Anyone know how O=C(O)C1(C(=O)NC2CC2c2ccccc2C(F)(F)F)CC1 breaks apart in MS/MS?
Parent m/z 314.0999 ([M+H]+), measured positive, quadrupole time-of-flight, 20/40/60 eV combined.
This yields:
256.077, 16 (C15H11FNO2+)
202.084, 30 (C10H11F3N+)
182.078, 16
165.052, 19
162.072, 100
115.055, 16
113.024, 50 (C5H5O3+)
95.013, 23 (C5H3O2+)
CCS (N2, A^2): 163.8
